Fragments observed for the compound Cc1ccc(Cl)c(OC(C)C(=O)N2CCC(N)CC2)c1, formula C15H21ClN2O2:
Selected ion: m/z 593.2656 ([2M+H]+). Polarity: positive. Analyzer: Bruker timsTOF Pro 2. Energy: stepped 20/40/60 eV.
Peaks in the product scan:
84.0812; 5 [C5H10N+]
127.1245; 3 [C7H15N2+]
169.0420; 12 [C9H10ClO+]
297.1369; 100 [C15H22ClN2O2+]
CCS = 235.9
